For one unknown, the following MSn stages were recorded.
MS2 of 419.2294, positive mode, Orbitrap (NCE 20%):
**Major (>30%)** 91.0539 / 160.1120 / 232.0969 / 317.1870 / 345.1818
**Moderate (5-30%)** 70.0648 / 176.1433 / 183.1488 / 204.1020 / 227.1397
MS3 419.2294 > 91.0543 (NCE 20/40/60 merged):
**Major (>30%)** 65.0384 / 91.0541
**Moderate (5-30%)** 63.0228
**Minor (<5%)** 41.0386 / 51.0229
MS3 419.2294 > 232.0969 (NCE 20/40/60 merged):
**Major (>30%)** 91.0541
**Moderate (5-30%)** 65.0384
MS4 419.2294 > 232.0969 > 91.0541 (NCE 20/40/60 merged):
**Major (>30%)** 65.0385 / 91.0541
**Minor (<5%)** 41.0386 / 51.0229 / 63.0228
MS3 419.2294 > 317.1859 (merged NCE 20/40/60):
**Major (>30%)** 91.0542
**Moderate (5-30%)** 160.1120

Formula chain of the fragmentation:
C21H31N4O5+ -(C14H24N4O5)-> C7H7+
C21H31N4O5+ -(C8H17N3O2)-> C13H14NO3+ -(C6H7NO3)-> C7H7+
C21H31N4O5+ -(C3H6N2O2)-> C18H25N2O3+
Question: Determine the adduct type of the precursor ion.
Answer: [M+H]+
Question: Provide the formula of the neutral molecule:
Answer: C21H30N4O5
Question: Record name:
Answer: Z-Pro-leu-gly-NH2
Question: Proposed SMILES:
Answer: CC(C)CC(NC(=O)C1CCCN1C(=O)OCc1ccccc1)C(=O)NCC(N)=O
